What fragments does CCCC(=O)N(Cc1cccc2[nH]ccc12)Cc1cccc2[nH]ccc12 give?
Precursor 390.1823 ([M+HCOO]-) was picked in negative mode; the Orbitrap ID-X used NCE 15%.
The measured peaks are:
- LARGE, over 30%: 344.1753 [C22H22N3O-], 44.9975
- MEDIUM, 5 to 30%: 215.1178
